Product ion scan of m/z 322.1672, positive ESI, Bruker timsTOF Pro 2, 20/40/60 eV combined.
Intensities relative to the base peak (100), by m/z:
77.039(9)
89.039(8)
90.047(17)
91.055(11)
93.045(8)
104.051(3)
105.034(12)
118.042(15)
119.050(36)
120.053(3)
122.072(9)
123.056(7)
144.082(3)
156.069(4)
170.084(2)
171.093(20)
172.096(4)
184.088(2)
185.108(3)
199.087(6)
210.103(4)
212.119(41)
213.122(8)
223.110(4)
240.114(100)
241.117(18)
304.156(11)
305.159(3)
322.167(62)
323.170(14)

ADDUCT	[M+H]+
NEUTRAL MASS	321.1590
PRECURSOR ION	C18H20N5O+
FRAGMENTS	240.114 C14H14N3O+, 212.119 C13H14N3+, 171.093 C11H11N2+, 119.050 C8H7O+, 90.047 C7H6+
DIAGNOSTIC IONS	105.034 = benzoyl, 91.055 = benzyl/tropylium, 77.039 = phenyl
FORMULA	C18H19N5O
RDBE	12
GROUPS	amide; benzene ring; pyrazole
SMILES	Cc1cnn(Cc2ccc(C(=O)Nc3cc4n(n3)CCC4)cc2)c1
